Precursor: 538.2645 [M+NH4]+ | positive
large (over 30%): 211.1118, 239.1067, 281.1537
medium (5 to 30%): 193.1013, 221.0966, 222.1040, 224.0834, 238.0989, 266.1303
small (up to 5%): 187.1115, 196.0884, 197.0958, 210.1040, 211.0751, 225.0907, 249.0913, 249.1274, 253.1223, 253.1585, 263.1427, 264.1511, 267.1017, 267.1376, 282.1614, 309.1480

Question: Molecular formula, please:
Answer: C27H36O10
Question: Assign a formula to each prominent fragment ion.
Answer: 239.1067 C16H15O2+, 238.0989 C16H14O2+, 224.0834 C15H12O2+, 221.0966 C16H13O+, 211.1118 C15H15O+
Question: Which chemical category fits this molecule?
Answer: Hydroxysteroids
Question: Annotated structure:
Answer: COC(=O)C1(C)C(OC(C)=O)CC(OC(C)=O)C2(C)c3c(O)cc(C(C)C)cc3C(O)C(OC(C)=O)C12
Question: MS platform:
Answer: Orbitrap ID-X
Question: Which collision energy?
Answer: NCE 60%
